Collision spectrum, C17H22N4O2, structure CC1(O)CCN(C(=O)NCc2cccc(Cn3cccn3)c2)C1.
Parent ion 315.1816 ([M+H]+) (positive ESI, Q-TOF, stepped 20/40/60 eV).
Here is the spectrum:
315.1819:17[C17H23N4O2+] 247.1442:11[C14H19N2O2+] 229.1337:5[C14H17N2O+] 214.0980:13[C12H12N3O+] 171.0923:21[C11H11N2+] 146.0606:11[C9H8NO+] 144.0810:3 128.0700:12[C6H10NO2+] 105.0702:8[C8H9+] 103.0540:3[C8H7+] 102.0916:83[C5H12NO+] 100.0760:42[C5H10NO+] 84.0808:100[C5H10N+] 82.0652:27[C5H8N+] 77.0383:3[C6H5+] 68.0496:3[C4H6N+]
CCS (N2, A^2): 172.4
